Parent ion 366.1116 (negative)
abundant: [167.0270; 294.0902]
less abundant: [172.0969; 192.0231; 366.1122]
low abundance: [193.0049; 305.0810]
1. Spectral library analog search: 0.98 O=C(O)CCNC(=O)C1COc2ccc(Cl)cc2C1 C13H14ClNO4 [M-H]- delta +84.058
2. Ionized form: [M-H]-
3. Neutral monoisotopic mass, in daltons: 367.1187
4. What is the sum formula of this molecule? C18H22ClNO5
5. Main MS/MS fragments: 294.0902 C15H17ClNO3-, 192.0231 C10H7ClNO-, 172.0969 C8H14NO3-, 167.0270 C9H8ClO-
6. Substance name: 3-[1-(6-chloro-3,4-dihydro-2H-1-benzopyran-3-yl)-N-(oxan-4-yl)formamido]propanoic acid
7. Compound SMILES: c1cc(Cl)cc2c1OCC(C(=O)N(CCC(=O)O)C1CCOCC1)C2
8. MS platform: Bruker timsTOF Pro 2
9. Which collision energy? 20/40/60 eV combined
10. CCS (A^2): 199.4
